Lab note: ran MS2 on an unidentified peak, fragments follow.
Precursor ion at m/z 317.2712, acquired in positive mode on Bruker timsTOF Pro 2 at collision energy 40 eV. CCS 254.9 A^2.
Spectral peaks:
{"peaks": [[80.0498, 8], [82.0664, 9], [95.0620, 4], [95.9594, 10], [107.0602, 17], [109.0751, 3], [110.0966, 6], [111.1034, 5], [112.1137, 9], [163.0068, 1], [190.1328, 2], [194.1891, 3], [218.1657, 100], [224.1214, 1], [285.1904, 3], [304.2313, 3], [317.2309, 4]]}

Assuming [M+H]+, subtracting the adduct gives 317.2712 - 1.0073 = 316.2639 Da for the neutral.
10 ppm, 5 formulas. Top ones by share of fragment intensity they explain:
C16H33FN4O +0.3 ppm, 68%
C18H37ClN2 -1.9 ppm, 56%
C19H32N4 +3.9 ppm, 82%
C16H36N4S -6.8 ppm, 13%
Scoring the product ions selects C19H32N4 (mass error +3.9 ppm, RDBE 6).
Fragment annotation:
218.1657 C13H20N3+, loss of C6H13N
112.1137 C7H14N+, loss of C12H19N3
111.1034 C7H13N+, loss of C12H20N3
110.0966 C7H12N+, loss of C12H21N3
107.0602 C6H7N2+, loss of C13H26N2
82.0664 C5H8N+, loss of C14H25N3
80.0498 C5H6N+, loss of C14H27N3
Compound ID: 4-({4-[2-(2-methylpiperidin-1-yl)ethyl]piperidin-1-yl}methyl)pyridin-2-amine; molecular formula C19H32N4; SMILES CC1CCCCN1CCC1CCN(Cc2ccnc(N)c2)CC1
